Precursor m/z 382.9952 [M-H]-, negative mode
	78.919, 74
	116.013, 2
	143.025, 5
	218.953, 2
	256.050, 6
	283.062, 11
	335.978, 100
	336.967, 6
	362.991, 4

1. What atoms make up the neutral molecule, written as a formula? C17H10BrFN4O
2. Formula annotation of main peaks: 335.978 C16H7BrN3O-, 283.062 C17H7N4O-, 78.919 Br-
3. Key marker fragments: 78.919 = bromide
4. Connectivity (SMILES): N#Cc1ccc(NC(=O)c2cccc(-n3cc(Br)cn3)c2)c(F)c1
5. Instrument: Bruker timsTOF Pro 2
6. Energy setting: 40 eV
7. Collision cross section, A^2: 181.9
